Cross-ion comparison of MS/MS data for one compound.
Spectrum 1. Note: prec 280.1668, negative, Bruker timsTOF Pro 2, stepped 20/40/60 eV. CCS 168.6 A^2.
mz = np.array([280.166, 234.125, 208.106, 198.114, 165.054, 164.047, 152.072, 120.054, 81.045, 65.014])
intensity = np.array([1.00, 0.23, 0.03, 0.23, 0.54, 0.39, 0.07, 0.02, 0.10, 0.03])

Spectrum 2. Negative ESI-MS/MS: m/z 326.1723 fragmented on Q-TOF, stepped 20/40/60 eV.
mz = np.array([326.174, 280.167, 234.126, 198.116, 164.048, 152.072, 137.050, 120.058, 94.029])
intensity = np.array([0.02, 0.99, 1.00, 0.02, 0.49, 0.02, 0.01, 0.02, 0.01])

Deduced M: 281.1741 from 280.1668 as [M-H]-; 281.1741 from 326.1723 as [M+HCOO]-.
- Which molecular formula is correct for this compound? C14H23N3O3
- Which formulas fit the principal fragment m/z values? from the [M-H]- precursor, 234.125 C12H16N3O2-; 198.114 C10H16NO3-; 165.054 C9H9O3-; 164.047 C7H6N3O2-; 81.045 C4H5N2-
- Tentative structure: CCOC1CC(O)(CNC(=O)c2cnn(C)c2)C1(C)C
